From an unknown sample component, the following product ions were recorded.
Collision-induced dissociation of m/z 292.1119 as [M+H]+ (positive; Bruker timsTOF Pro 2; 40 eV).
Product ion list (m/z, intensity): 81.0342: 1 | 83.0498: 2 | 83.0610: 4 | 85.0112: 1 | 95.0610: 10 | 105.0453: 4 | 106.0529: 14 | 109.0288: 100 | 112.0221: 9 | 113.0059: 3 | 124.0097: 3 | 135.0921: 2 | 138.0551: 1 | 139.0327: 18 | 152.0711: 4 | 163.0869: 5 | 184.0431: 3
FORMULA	C14H17N3O2S
GROUPS	amide; thioether; furan; pyrazole
SMILES	Cc1ccoc1C(=O)N1CCSCC1c1cnn(C)c1
